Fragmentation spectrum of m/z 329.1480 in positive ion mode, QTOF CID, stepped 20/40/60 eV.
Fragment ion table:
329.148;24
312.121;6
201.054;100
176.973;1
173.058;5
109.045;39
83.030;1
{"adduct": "[M+H]+", "neutral_mass": "328.1399", "precursor_ion": "C16H20F3N2O2+", "fragments": "312.121 C16H17F3NO2+; 201.054 C10H8F3O+; 173.058 C9H8F3+", "neutral_losses": "H3N (ammonia) to 312.121", "formula": "C16H19F3N2O2", "rdbe": "7", "groups": "amide, benzene ring, pyrrolidine, trifluoromethyl", "smiles": "CC1CN(C(=O)c2ccc(CCC(F)(F)F)cc2)CC1C(N)=O"}
